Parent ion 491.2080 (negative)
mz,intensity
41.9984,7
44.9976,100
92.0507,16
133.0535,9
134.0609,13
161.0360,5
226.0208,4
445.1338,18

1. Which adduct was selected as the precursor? [M+HCOO]-
2. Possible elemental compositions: C21H30N6O3S (-0.5 ppm), C21H36ClN2O4P (-0.7 ppm), C23H31ClN4O3 (+3.0 ppm); 84 CHNOPSFCl formulas within 5 ppm
3. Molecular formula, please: C21H30N6O3S
4. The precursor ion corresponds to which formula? C22H31N6O5S-
5. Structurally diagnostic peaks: 41.9984 = cyanate
6. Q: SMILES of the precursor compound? CC(C)n1cnc(S(=O)(=O)N2CCCC(C(=O)N3CCN(c4ccccn4)CC3)C2)c1
7. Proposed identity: 1-(1-{[1-(PROPAN-2-YL)-1H-IMIDAZOL-4-YL]SULFONYL}PIPERIDINE-3-CARBONYL)-4-(PYRIDIN-2-YL)PIPERAZINE
8. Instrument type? Orbitrap ID-X, MSn scans merged into one pseudo-MS2
9. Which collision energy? merged NCE 15/20/40/60
